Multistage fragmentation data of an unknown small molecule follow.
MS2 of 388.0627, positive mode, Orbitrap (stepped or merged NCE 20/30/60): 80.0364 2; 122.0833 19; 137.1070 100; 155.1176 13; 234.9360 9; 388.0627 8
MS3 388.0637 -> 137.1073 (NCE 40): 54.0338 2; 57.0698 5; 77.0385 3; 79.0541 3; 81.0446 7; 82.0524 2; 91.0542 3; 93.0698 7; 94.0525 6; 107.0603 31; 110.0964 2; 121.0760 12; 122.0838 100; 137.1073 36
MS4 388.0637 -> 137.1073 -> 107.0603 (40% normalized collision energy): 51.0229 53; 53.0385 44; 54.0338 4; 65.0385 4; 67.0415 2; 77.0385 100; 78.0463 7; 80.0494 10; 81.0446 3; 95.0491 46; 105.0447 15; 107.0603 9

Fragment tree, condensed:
C13H19IN5O+ -(C5H6IN3O)-> C8H13N2+ -(C2H6)-> C6H7N2+
Question: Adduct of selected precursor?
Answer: [M+H]+
Question: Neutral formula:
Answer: C13H18IN5O
Question: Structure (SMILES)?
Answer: Cn1ncc(I)c1C(=O)NCc1cc(C(C)(C)C)n[nH]1
